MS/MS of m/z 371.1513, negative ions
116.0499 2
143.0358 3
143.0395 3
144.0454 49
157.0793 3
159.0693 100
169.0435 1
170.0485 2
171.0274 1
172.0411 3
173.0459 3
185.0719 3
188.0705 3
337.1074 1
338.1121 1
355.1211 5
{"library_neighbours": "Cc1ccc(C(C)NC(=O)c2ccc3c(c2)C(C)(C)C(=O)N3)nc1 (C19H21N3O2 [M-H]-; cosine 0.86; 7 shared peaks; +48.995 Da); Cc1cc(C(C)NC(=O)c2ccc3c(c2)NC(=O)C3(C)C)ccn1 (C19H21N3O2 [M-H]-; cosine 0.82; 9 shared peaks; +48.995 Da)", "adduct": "[M-H]-", "neutral_mass": "372.1586", "formula": "C22H20N4O2", "fragments": "355.1211 C21H15N4O2-, 185.0719 C11H9N2O-, 144.0454 C9H6NO-", "smiles": "CC1(C)C(=O)Nc2ccc(C(=O)NCc3ncc(-c4ccccc4)cn3)cc21", "instrument": "Bruker timsTOF Pro 2", "collision_energy": "60 eV", "ccs": "209.9"}
